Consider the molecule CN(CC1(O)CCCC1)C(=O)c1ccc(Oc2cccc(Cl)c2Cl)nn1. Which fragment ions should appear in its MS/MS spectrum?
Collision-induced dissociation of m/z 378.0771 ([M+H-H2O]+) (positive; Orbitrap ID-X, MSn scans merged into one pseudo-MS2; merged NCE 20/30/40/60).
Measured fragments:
{"peak_list": [[58.0286,20,"C2H4NO+"],[66.0337,90,"C4H4N+"],[72.9838,11],[79.0539,21,"C6H7+"],[81.0696,35,"C6H9+"],[82.9449,5],[126.9942,5,"C6H4ClO+"],[128.0021,8],[132.9604,58,"C5H3Cl2+"],[148.0072,8],[160.9553,31,"C6H3Cl2O+"],[162.9710,11,"C6H5Cl2O+"],[170.9634,6],[172.9667,44],[182.9761,23],[238.9660,6],[280.0040,100,"C12H8Cl2N3O+"],[284.9831,21],[298.0150,80,"C12H10Cl2N3O2+"],[378.0773,25,"C18H18Cl2N3O2+"]]}
